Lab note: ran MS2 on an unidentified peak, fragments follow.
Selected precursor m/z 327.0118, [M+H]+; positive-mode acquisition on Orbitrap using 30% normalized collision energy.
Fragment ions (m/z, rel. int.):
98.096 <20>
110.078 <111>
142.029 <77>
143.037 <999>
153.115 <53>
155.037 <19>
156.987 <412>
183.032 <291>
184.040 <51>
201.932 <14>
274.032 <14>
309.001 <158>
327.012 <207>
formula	C14H12Cl2N2OS
name	N-(5-chloro-6-methyl-2-pyridinyl)-2-[(4-chlorophenyl)sulfanyl]acetamide
smiles	Cc1nc(NC(=O)CSc2ccc(Cl)cc2)ccc1Cl
